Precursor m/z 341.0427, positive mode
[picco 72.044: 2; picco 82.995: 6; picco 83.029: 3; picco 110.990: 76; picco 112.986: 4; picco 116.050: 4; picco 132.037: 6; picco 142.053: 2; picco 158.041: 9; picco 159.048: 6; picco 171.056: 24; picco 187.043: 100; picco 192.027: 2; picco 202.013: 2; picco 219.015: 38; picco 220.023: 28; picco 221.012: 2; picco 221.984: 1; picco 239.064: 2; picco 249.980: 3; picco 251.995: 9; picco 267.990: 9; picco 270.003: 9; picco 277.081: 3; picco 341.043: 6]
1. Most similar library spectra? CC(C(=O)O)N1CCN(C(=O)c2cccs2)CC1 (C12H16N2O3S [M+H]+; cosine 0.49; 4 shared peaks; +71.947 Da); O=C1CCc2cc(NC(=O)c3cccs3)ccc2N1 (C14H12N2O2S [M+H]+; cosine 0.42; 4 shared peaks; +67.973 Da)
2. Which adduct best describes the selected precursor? [M+H]+
3. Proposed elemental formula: C14H13FN2O3S2
4. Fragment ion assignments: 267.990 C11H7FNO2S2+, 220.023 C11H7FNOS+, 112.986 C5H2FS+, 110.990 C5H3OS+, 82.995 C4H3S+
5. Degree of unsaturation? 9
6. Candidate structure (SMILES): c1cscc1C(=O)Nc1ccc(F)c(S(=O)(=O)NC2CC2)c1
7. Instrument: Bruker timsTOF Pro 2
8. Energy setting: stepped 20/40/60 eV
9. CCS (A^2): 180.9
